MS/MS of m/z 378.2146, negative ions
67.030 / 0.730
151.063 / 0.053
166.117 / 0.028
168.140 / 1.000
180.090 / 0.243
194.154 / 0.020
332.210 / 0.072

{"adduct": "[M+HCOO]-", "formula": "C17H27N5O2", "fragments": "332.210 C17H26N5O2-, 180.090 C7H10N5O-, 168.140 C10H18NO-, 151.063 C6H7N4O-", "smiles": "C(C)(C)C1CCC(C(=O)NCc2nnc3n2CCN(C)C3=O)CC1", "instrument": "Bruker timsTOF Pro 2", "collision_energy": "60 eV", "ccs": "198.8"}
